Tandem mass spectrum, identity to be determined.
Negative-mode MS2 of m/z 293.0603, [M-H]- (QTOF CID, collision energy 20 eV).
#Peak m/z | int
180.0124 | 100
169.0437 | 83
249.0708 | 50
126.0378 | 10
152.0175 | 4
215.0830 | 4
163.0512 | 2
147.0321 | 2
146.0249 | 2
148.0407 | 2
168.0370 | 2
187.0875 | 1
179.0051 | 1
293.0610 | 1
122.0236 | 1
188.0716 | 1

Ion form [M-H]-; neutral M computed as 293.0603 + 1.0073 = 294.0676.
Only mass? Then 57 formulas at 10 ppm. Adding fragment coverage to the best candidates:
C13H14N2O4S +0.5 ppm, 100%
C12H12FN4O2P -2.1 ppm, 100%
C10H15FN2O5S -3.4 ppm, 99%
Result: C13H14N2O4S (+0.5 ppm, RDBE 8). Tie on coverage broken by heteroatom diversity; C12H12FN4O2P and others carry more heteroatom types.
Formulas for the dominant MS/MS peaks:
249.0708 C12H13N2O2S-, loss of carbon dioxide (CO2)
169.0437 C7H9N2OS-, loss of C6H4O3
152.0175 C7H6NOS-, loss of C6H7NO3
126.0378 C6H8NS-, loss of C7H5NO4
Interpreted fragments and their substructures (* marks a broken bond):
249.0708 *c1ccc(CNC(=O)c2cnc(C(C)C)s2)o1
169.0437 *NC(=O)c1cnc(C(C)C)s1
152.0175 *C(=O)c1cnc(C(C)C)s1
126.0378 *c1cnc(C(C)C)s1
Identified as CC(C)c1ncc(C(=O)NCc2ccc(C(=O)O)o2)s1 (molecular formula C13H14N2O4S).
